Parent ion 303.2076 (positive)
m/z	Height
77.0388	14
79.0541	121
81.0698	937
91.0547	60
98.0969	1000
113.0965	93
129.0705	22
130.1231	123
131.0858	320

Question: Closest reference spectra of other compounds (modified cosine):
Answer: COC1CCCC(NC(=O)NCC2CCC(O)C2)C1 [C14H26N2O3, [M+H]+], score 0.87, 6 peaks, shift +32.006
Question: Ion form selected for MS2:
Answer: [M+H]+
Question: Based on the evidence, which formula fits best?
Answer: C18H26N2O2
Question: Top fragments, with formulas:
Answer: 131.0858 C10H11+; 130.1231 C7H16NO+; 98.0969 C6H12N+; 81.0698 C6H9+; 79.0541 C6H7+
Question: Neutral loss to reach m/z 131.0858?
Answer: C8H16N2O2
Question: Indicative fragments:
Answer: 91.0547 = benzyl/tropylium
Question: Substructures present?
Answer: methoxy; urea; benzene ring
Question: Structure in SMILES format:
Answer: COC1CCCCC1NC(=O)NC1Cc2ccccc2C1C
Question: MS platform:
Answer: Bruker timsTOF Pro 2
Question: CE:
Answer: 40 eV
Question: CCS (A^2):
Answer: 172.1
